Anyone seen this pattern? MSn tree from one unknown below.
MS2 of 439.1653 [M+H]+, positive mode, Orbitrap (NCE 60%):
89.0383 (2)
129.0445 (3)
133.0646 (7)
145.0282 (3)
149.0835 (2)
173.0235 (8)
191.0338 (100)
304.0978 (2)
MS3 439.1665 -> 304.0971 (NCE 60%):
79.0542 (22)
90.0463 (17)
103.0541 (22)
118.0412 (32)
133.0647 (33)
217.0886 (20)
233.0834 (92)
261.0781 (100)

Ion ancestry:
C27H23N2O4+ -(C8H9NO)-> C19H14NO3+
Formula: C27H22N2O4
Smiles: COc1ccc(C(CNC(=O)c2cc3ccccc3oc2=O)c2c[nH]c3ccccc23)cc1
